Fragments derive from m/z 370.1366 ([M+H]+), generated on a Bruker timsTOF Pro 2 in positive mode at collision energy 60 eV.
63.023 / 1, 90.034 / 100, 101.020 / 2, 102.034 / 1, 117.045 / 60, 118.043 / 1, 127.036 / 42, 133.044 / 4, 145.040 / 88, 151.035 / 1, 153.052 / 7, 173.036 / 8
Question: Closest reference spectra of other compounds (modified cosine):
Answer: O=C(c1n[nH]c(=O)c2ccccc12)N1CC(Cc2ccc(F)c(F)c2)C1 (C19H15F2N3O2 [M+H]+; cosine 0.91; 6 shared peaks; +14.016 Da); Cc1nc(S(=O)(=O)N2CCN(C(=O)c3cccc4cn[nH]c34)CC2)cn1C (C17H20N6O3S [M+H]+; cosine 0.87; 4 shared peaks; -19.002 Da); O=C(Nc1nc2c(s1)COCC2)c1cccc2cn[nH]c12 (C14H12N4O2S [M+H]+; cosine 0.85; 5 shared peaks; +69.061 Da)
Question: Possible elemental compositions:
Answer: C15H29ClNO3PS (-0.3 ppm), C20H17F2N3O2 (+1.2 ppm), C12H24FN5O3S2 (-3.1 ppm), C12H22ClF2N7S (-5.6 ppm), C19H25ClFNOS (-9.8 ppm); 97 CHNOPSFCl formulas within 10 ppm
Question: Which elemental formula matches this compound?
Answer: C20H17F2N3O2
Question: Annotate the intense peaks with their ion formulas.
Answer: 173.036 C9H5N2O2+, 145.040 C8H5N2O+, 127.036 C7H5F2+, 117.045 C7H5N2+, 90.034 C6H4N+
Question: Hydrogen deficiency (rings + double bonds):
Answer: 13
Question: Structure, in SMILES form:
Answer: c1(=O)[nH]nc(C(=O)N2CCCC2Cc2cc(F)ccc2F)c2ccccc12
